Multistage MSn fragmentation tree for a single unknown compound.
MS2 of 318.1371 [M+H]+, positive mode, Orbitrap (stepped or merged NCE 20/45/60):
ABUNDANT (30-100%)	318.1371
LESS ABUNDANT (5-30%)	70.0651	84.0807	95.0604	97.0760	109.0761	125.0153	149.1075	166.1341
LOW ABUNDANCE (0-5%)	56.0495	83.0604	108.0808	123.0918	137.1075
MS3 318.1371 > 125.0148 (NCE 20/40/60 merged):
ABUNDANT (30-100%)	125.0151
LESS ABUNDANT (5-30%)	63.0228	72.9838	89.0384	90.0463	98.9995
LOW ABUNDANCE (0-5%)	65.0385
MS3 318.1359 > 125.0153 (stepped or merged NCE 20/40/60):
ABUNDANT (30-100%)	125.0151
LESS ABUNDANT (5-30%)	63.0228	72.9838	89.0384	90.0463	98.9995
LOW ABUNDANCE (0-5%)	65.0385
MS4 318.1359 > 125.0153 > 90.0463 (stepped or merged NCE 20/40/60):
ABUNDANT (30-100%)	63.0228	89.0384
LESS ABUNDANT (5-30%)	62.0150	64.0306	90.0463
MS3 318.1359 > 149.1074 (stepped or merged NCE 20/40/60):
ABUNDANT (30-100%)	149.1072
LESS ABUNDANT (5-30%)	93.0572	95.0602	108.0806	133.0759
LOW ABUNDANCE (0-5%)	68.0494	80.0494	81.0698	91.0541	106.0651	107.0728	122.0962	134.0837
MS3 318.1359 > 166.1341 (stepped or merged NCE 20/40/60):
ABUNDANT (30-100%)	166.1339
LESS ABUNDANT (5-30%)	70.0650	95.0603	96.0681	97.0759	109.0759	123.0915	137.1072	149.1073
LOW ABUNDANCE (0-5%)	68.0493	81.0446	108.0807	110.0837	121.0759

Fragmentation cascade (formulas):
C17H21ClN3O+ -(C10H15N3O)-> C7H6Cl+ -(Cl)-> C7H6+
C17H21ClN3O+ -(C8H8ClNO)-> C9H13N2+
C17H21ClN3O+ -(C8H5ClO)-> C9H16N3+
What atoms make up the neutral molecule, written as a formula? C17H20ClN3O. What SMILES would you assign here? Cn1cncc1C1CCCN(C(=O)Cc2ccccc2Cl)C1.
